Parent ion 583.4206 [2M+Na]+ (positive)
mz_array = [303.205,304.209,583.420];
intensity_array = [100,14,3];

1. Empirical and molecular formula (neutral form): C16H28N2O2
2. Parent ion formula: C32H56N4NaO4+
3. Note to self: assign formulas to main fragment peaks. 303.205 C16H28N2NaO2+
4. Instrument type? Bruker timsTOF Pro 2
5. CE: 20 eV
6. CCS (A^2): 249.6
